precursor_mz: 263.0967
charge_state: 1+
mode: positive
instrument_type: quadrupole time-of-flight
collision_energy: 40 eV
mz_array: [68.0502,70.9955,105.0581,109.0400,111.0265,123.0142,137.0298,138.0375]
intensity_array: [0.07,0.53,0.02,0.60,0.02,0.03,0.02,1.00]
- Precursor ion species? [M+H]+
- Which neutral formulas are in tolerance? C9H15FN4O2S (-2.1 ppm), C12H14N4OS (+2.3 ppm), C14H15ClN2O (+8.1 ppm); 23 CHNOPSFCl formulas within 10 ppm
- Which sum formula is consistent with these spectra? C12H14N4OS
- Write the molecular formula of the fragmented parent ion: C12H15N4OS+
- Give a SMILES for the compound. C1CC1c1nc(CNC(=O)c2ccn(C)n2)cs1
- Compound: N-[(2-cyclopropyl-1,3-thiazol-4-yl)methyl]-1-methyl-1H-pyrazole-3-carboxamide
